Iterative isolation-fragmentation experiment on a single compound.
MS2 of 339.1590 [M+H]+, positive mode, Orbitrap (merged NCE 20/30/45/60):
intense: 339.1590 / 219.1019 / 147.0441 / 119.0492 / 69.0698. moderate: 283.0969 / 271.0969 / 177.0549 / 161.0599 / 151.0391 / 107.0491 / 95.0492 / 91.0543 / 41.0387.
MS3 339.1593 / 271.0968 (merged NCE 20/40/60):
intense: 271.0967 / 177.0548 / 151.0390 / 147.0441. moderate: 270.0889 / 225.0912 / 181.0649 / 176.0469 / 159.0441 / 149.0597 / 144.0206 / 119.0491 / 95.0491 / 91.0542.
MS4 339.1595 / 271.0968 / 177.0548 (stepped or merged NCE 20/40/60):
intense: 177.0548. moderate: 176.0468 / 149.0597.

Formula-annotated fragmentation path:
C21H23O4+, minus C5H8 gives C16H15O4+, minus C6H6O gives C10H9O3+
1. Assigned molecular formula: C21H22O4
2. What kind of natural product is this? Shikimates and Phenylpropanoids / Flavonoids / Flavanones
3. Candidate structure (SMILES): COc1cc2c(cc1CC=C(C)C)C(=O)CC(c1ccc(O)cc1)O2
4. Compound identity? Bavachinin
5. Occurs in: Cullen corylifolium
